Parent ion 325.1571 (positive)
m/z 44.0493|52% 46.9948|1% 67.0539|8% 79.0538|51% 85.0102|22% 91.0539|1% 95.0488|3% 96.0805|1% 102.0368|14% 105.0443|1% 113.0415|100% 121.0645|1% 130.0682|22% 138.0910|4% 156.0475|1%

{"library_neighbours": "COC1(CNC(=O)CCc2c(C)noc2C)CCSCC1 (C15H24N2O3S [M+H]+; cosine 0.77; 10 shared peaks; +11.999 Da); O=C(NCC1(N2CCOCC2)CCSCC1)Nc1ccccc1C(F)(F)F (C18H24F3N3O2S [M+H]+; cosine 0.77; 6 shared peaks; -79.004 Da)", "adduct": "[M+H]+", "candidate_formulas": "C11H25ClN6OS (-0.3 ppm), C19H20F4 (-0.9 ppm), C9H21FN8O2S (+1.9 ppm), C16H24N2O3S (-2.9 ppm); 20 CHNOPSFCl formulas within 5 ppm", "formula": "C16H24N2O3S", "fragments": "113.0415 C6H9S+, 79.0538 C6H7+, 44.0493 C2H6N+", "groups": "methoxy; urea; thioether; benzene ring", "smiles": "COC1(CNC(=O)NCCOc2ccccc2)CCSCC1", "instrument": "Orbitrap ID-X", "collision_energy": "60% (normalized)"}
